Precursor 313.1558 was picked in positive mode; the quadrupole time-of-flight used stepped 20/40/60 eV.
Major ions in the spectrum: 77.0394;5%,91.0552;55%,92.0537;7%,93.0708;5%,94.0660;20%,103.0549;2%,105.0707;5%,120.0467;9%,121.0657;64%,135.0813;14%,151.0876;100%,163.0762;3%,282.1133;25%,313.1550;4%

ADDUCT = [M+H]+
NEUTRAL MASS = 312.1474
NEUTRAL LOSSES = CH5N (methylamine) to 282.1133
FORMULA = C18H20N2O3
RDBE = 10
SMILES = CNC(=O)c1cccc(NC(=O)CCc2ccccc2OC)c1
